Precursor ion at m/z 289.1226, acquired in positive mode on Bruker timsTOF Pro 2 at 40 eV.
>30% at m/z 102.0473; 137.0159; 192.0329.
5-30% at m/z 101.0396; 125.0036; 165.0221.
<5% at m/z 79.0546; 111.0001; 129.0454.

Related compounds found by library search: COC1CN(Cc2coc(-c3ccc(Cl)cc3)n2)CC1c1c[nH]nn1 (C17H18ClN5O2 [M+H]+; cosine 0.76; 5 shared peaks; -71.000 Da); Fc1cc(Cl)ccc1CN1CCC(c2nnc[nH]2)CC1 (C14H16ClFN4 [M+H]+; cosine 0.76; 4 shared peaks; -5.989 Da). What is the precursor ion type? [M+H]+. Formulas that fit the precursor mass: C15H17ClN4 (+4.0 ppm), C8H20N2O9 (-5.4 ppm), C12H20F4OS (-6.2 ppm); 36 CHNOPSFCl formulas within 10 ppm. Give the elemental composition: C15H17ClN4. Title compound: N-{[2-(4-chlorophenyl)-2H-1,2,3-triazol-4-yl]methyl}spiro[2.3]hexan-5-amine. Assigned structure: Clc1ccc(-n2ncc(CNC3CC4(CC4)C3)n2)cc1.
